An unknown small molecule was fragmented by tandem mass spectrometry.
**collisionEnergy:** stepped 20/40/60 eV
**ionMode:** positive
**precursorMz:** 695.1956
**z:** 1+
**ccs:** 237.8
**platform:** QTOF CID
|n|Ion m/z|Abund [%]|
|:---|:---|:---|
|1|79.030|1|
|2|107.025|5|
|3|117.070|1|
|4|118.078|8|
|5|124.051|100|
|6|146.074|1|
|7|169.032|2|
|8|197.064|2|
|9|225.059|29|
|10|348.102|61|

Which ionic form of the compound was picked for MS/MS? [2M+H]+
Formula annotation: C16H17N3O4S
Give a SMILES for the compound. CS(=O)(=O)c1ccc(C2(NC(=O)c3cccnn3)CCOC2)cc1
